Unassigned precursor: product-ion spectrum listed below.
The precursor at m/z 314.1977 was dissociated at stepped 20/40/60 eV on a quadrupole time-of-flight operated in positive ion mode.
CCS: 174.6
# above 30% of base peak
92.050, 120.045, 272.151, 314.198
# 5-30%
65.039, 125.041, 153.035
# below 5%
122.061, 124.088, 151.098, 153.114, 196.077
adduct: [M+H]+
formula: C17H23N5O
smiles: Cc1ncccc1C(=O)N1CCCC(c2nncn2C(C)C)C1
